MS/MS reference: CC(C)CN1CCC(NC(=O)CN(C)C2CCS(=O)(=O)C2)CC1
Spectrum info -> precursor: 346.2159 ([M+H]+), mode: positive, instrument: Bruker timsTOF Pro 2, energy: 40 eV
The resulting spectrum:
Mass,rel. int.,Ion
84.081,4,C5H10N+
138.128,4,C9H16N+
140.144,30,C9H18N+
162.059,100,C6H12NO2S+
183.150,3,C10H19N2O+
228.208,10,C12H26N3O+
273.128,3,C12H21N2O3S+
346.217,19,C16H32N3O3S+
Collision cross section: 183.1
